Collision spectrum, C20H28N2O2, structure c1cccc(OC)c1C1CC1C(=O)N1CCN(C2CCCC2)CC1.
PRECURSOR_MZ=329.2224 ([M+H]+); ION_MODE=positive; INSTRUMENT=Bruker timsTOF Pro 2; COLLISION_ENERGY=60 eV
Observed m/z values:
160.053	100	C10H8O2+
131.050	76	C9H7O+
115.055	62	C9H7+
132.057	52	C9H8O+
91.055	48	C7H7+
127.055	19	C10H7+
144.057	18	C10H8O+
107.050	18	C7H7O+
117.070	16	C9H9+
147.081	14	C10H11O+
87.092	14	C4H11N2+
104.062	13	C8H8+
128.062	12	C10H8+
143.049	12	C10H7O+
142.042	11	C10H6O+
103.055	7	C8H7+
157.065	7	C11H9O+
114.047	5	C9H6+
77.039	5	C6H5+
119.086	4	C9H11+
CCS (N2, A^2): 180.2
